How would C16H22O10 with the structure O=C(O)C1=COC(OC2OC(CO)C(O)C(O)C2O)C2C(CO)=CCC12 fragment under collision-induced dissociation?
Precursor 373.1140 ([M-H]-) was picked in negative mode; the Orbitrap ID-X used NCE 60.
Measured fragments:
| Peak | mass/charge | Height % | Ion |
| ----- | ----- | ----- | ----- |
| 1 | 59.013 | 100 | C2H3O2- |
| 2 | 71.013 | 26 | C3H3O2- |
| 3 | 93.034 | 10 | C6H5O- |
| 4 | 105.034 | 22 | C7H5O- |
| 5 | 121.065 | 18 | C8H9O- |
| 6 | 123.045 | 82 | C7H7O2- |
| 7 | 149.060 | 16 | C9H9O2- |
